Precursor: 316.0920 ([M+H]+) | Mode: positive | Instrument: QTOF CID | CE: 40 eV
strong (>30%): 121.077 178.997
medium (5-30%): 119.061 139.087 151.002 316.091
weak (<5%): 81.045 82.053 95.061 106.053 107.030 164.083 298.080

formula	C16H14FN3OS
groups	amide, benzene ring, thiophene, imidazole, aryl fluoride
smiles	c1ccc2sc(C(=O)NC3CCc4nccn4C3)cc2c1F
